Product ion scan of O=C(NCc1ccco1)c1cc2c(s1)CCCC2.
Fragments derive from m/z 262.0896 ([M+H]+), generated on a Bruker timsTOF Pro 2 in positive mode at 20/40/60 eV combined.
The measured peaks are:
moz = { 81.0335, 137.0055, 165.0375, 167.0344 };
int = { 0.40, 0.02, 1.00, 0.07 };
